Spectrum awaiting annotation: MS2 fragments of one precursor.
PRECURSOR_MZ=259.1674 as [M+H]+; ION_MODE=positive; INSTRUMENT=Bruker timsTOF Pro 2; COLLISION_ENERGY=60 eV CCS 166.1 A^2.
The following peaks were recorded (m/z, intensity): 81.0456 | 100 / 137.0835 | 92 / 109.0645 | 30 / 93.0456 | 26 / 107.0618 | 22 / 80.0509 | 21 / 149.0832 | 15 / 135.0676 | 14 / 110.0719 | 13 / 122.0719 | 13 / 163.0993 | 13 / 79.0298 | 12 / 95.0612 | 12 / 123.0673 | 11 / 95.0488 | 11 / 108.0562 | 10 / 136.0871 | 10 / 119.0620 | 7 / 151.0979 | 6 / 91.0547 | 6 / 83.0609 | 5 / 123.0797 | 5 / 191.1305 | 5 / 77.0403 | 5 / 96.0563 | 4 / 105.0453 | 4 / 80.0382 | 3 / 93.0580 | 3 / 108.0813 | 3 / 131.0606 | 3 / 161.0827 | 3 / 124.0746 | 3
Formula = C13H18N6
Smiles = CNc1cc(N2CCC(c3cn[nH]c3)CC2)ncn1
Name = N-methyl-6-[4-(1H-pyrazol-4-yl)piperidin-1-yl]pyrimidin-4-amine
